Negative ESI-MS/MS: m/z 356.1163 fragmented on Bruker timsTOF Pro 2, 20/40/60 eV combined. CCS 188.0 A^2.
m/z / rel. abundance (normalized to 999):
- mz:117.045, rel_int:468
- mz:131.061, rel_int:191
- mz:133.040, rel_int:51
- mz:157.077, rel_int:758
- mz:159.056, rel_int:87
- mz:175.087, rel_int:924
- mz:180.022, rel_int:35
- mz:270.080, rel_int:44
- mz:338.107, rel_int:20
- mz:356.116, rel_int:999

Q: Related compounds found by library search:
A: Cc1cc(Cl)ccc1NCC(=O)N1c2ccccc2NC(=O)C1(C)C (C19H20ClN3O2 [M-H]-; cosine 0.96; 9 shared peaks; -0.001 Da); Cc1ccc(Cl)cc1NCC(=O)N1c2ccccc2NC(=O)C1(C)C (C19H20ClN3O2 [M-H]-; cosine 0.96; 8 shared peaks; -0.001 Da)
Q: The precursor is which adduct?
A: [M-H]-
Q: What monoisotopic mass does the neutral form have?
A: 357.1244
Q: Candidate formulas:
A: C17H24FNO2S2 (+0.9 ppm), C19H20ClN3O2 (-2.3 ppm), C11H17FN9O2P (+2.5 ppm), C10H21FN5O6P (+6.2 ppm), C13H20N5O5P (+9.4 ppm); 71 CHNOPSFCl formulas within 10 ppm
Q: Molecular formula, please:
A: C19H20ClN3O2
Q: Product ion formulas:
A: 270.080 C15H13ClN3-; 180.022 C9H7ClNO-; 175.087 C10H11N2O-; 159.056 C9H7N2O-; 157.077 C10H9N2-; 133.040 C7H5N2O-; 131.061 C8H7N2-; 117.045 C7H5N2-
Q: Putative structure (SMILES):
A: Cc1c(Cl)cccc1NCC(=O)N1c2ccccc2NC(=O)C1(C)C
Q: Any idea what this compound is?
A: 4-{2-[(3-chloro-2-methylphenyl)amino]acetyl}-3,3-dimethyl-1,2,3,4-tetrahydroquinoxalin-2-one
